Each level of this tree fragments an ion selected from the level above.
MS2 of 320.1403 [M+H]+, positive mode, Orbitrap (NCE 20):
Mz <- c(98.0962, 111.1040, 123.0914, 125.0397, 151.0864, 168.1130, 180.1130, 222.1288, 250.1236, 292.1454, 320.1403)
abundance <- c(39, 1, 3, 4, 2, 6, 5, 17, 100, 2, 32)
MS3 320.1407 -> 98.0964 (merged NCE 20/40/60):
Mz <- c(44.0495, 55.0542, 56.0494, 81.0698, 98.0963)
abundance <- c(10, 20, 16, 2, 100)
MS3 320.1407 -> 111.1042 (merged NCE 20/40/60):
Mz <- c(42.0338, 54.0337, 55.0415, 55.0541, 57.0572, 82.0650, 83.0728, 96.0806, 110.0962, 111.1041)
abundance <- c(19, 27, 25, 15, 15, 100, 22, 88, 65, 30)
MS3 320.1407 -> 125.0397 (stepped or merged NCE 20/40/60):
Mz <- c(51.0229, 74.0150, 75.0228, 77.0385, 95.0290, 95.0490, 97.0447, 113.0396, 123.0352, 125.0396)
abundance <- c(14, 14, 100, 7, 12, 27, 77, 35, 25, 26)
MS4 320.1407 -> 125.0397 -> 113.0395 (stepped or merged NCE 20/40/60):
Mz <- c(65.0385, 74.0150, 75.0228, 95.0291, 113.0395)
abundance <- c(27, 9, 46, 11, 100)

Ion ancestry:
C16H19FN3O3+ -(C10H7FN2O3)-> C6H12N+
C16H19FN3O3+ -(C9H6FN2O3)-> C7H13N+
C16H19FN3O3+ -(C9H13N3O2)-> C7H6FO+ -(C)-> C6H6FO+
FORMULA	C16H18FN3O3
SMILES	O=C(COc1ccccc1F)N1CCCCCC1c1ncon1
